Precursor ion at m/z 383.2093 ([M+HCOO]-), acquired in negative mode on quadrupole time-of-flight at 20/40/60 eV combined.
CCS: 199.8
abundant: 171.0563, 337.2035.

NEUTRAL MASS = 338.2107
FORMULA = C20H26N4O
PRECURSOR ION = C21H27N4O3-
FRAGMENTS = 337.2035 C20H25N4O-; 171.0563 C10H7N2O-
GROUPS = tertiary amine; urea; benzene ring; indole; piperidine; pyrrolidine
SMILES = O=C(NCc1cc2ccccc2[nH]1)N1CC2CN3CCCCC3C2C1
NAME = N-[(1H-indol-2-yl)methyl]-decahydro-1H-pyrrolo[3,4-a]indolizine-2-carboxamide
